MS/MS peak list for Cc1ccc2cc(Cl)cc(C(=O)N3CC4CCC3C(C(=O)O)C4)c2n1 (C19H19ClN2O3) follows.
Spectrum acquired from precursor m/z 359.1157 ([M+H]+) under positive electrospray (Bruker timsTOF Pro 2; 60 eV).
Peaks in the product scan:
114.047 ... 6.5%
140.050 ... 28.2% C10H6N+
141.058 ... 99.5% C10H7N+
149.016 ... 51.7%
176.027 ... 100.0% C10H7ClN+
204.022 ... 98.0% C11H7ClNO+
Collision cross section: 177.9
